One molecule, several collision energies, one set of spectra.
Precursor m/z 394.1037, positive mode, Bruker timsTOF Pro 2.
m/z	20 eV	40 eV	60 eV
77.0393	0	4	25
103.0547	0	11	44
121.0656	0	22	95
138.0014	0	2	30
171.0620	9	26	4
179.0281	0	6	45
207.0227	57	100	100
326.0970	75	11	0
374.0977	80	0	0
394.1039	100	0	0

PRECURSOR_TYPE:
[M+H]+
Fragment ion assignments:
374.0977 C18H17FN3O3S+; 171.0620 C9H9F2O+; 103.0547 C8H7+
Molecular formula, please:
C18H17F2N3O3S
Structural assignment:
Cc1c(C(=O)NCCc2ccc(OC(F)F)cc2)sc2ncn(C)c(=O)c12
Best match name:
N-{2-[4-(difluoromethoxy)phenyl]ethyl}-3,5-dimethyl-4-oxo-3H,4H-thieno[2,3-d]pyrimidine-6-carboxamide
